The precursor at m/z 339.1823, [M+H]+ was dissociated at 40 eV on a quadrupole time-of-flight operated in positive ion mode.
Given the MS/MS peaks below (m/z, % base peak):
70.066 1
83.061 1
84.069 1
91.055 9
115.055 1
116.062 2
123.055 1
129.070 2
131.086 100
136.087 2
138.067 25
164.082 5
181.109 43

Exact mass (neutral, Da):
338.1743
Product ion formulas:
181.109 C8H13N4O+, 164.082 C8H10N3O+, 138.067 C6H8N3O+, 131.086 C10H11+, 91.055 C7H7+
Proposed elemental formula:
C19H22N4O2
Equivalents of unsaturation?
11
Structural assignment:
O=C(C1CCCc2ccccc21)N1CCN(c2ccc(=O)[nH]n2)CC1
What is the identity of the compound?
6-[4-(1,2,3,4-tetrahydronaphthalene-1-carbonyl)piperazin-1-yl]-2,3-dihydropyridazin-3-one
